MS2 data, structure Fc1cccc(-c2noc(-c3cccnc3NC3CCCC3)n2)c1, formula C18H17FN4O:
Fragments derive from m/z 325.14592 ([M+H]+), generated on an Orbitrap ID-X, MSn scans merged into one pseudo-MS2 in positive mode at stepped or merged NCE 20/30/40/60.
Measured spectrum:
41.03860 38
66.03370 44
67.05415 82
78.03374 30
93.04458 185
120.08060 29
121.03942 320
123.05506 103
155.06025 37
156.06805 46
158.03986 30
169.07603 181
171.09160 999
185.05086 30
189.10206 928
212.06189 80
240.05670 183
257.08312 554
325.14490 191
